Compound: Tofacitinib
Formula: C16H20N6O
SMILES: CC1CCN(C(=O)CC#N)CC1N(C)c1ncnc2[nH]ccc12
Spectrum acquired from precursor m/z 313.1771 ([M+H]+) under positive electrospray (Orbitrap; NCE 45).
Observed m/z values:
81.070:11 82.065:3 98.096:31 124.075:6 149.082:100 165.102:6 173.082:15 313.177:15
